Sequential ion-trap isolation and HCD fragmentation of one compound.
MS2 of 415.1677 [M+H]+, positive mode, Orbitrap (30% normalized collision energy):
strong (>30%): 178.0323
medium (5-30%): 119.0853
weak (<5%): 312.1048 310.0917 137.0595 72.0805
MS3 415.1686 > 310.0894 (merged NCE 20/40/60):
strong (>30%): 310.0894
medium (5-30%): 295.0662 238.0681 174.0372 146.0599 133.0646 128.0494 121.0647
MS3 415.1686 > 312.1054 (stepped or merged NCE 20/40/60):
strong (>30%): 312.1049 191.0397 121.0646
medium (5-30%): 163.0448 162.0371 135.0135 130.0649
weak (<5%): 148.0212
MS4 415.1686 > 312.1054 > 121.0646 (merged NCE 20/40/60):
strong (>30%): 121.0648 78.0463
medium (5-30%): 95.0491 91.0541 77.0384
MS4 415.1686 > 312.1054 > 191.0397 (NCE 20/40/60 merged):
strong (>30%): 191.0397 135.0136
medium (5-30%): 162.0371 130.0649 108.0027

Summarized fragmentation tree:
C22H27N2O4S+ -(C4H11NO2)-> C18H16NO2S+
C22H27N2O4S+ -(C4H9NO2)-> C18H18NO2S+ -(C10H9NOS)-> C8H9O+
C22H27N2O4S+ -(C4H9NO2)-> C18H18NO2S+ -(C8H9O)-> C10H9NOS+
Based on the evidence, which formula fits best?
C22H26N2O4S
Putative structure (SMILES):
COc1ccc(C2Sc3ccccc3N(CCN(C)C)C(=O)C2OC(C)=O)cc1
So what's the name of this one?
diltiazem
